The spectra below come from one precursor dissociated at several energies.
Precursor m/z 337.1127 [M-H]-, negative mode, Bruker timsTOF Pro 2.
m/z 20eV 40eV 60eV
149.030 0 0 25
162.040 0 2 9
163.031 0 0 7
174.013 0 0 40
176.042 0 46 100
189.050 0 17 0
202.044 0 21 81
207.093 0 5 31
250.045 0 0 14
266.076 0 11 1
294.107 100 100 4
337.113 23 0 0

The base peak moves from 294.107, C17H16N3S-, at the lowest energy to 176.042, C9H8N2S-, at the highest.
Q: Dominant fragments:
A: 294.107 C17H16N3S-, 266.076 C15H12N3S-, 250.045 C14H8N3S-, 202.044 C10H8N3S-, 189.050 C10H9N2S-, 176.042 C9H8N2S-, 174.013 C8H4N3S-
Q: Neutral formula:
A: C18H18N4OS
Q: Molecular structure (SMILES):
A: NC(=O)C(Nc1ncnc2sc3c(c12)CCCC3)c1ccccc1
